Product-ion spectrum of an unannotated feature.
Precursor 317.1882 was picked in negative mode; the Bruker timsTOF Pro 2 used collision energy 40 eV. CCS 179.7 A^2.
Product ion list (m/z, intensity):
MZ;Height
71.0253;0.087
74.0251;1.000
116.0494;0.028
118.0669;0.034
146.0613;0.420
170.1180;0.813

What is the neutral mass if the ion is [M-H]-? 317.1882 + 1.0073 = 318.1955 Da.
Neutral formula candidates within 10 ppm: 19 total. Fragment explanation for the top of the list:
C11H26N8OS +1.4 ppm, 81%
C18H26N2O3 +3.6 ppm, 100%
C12H27N6O2P +6.8 ppm, 81%
C13H24F2N6O -7.8 ppm, 81%
C11H23FN8O2 +8.4 ppm, 81%
Chosen: C18H26N2O3. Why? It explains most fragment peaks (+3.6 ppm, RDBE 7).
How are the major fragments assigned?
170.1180 C9H16NO2-, loss of C9H9NO
146.0613 C9H8NO-, loss of C9H17NO2
118.0669 C8H8N-, loss of C10H17NO3
74.0251 C2H4NO2-, loss of C16H21NO
71.0253 C2H3N2O-, loss of C16H22O2
Pretty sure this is C(Cc1ccccc1)(NC(=O)COC1CCCCC1C)C(N)=O - formula checks out as C18H26N2O3.
Heads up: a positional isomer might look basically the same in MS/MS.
